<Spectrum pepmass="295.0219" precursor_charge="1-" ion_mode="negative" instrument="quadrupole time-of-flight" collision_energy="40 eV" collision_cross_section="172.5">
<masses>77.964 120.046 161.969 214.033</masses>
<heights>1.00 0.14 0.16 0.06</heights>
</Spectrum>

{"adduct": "[M-H]-", "formula": "C12H12N2O3S2", "smiles": "NS(=O)(=O)c1ccc(CNC(=O)c2ccccc2)s1"}
